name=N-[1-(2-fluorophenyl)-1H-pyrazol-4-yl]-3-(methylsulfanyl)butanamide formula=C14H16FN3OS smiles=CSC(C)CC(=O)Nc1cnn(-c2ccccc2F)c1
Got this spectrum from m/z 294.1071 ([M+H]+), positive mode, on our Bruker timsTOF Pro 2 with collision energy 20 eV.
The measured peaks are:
30-100%: 178.078; 294.107
5-30%: 75.027; 89.042
0-5%: 117.037; 176.062; 204.057; 246.104
Collision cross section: 170.9
